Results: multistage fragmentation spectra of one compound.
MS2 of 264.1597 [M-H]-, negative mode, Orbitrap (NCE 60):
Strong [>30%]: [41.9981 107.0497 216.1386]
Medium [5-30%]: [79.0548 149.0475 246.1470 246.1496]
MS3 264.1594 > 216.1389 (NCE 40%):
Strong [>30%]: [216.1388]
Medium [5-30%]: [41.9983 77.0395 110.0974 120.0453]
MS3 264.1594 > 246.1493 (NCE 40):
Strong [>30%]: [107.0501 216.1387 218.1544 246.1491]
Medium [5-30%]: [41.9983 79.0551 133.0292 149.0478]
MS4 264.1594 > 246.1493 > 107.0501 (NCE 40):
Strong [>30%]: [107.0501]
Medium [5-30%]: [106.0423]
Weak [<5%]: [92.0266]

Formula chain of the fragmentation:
C15H22NO3- -(CH4O2)-> C14H18NO-
C15H22NO3- -(H2O)-> C15H20NO2- -(C8H13NO)-> C7H7O-
Q: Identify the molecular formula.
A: C15H23NO3
Q: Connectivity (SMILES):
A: CC1CCC(NC(=O)C2CC=CCC2C(=O)O)CC1
